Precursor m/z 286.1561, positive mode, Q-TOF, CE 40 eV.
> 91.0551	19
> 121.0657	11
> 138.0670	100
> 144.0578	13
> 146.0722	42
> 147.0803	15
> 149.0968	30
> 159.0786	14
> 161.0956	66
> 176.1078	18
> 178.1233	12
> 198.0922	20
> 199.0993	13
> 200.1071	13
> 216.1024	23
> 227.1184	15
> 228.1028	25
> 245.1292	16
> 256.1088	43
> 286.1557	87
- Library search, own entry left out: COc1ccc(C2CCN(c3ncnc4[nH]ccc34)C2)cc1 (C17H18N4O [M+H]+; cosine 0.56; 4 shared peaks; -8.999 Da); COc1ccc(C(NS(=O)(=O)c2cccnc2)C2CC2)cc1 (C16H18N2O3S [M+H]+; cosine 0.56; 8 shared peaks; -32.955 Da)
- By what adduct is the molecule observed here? [M+H]+
- Candidate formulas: C10H25Cl2N5 (+0.4 ppm), C8H21ClFN7O (+2.8 ppm), C16H19N3O2 (+3.8 ppm); 21 CHNOPSFCl formulas within 10 ppm
- Chemical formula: C16H19N3O2
- What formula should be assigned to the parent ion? C16H20N3O2+
- Fragment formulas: 256.1088 C14H14N3O2+, 176.1078 C11H14NO+, 161.0956 C11H13O+, 149.0968 C10H13O+, 147.0803 C10H11O+, 146.0722 C8H8N3+, 138.0670 C6H8N3O+, 91.0551 C7H7+
- Any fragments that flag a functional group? 121.0657 = methoxybenzyl, 91.0551 = benzyl/tropylium
- Elucidated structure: O(C)c1ccc2c(c1)CCN(c1cc(O)nc(C)n1)CC2
